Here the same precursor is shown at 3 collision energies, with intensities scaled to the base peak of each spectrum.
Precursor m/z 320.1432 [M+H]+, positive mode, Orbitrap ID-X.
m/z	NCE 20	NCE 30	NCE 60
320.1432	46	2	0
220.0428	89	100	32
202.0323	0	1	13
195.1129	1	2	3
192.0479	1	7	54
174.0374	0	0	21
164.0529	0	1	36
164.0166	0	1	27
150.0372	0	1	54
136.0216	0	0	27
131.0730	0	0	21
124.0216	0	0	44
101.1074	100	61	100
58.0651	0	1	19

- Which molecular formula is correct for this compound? C16H21N3O2S
- Annotated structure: CN1CCN(C(=O)CC2CSc3ccccc3NC2=O)CC1
